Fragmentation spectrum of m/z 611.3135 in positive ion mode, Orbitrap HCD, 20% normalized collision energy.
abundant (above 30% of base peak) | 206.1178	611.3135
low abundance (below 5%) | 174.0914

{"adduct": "[M+H]+", "neutral_mass": "610.3043", "precursor_ion": "C37H43N2O6+", "fragments": "206.1178 C12H16NO2+; 174.0914 C11H12NO+", "formula": "C37H42N2O6", "rdbe": "18", "class": "Organoheterocyclic compounds > Isoquinolines and derivatives > Benzylisoquinolines", "groups": "phenol, methoxy, tertiary amine, benzene ring", "smiles": "COc1cc2c(cc1OC)C(Cc1ccc(O)c(Oc3cc4c(cc3OC)CCN(C)C4Cc3ccc(O)cc3)c1)N(C)CC2", "name": "Liensinine"}
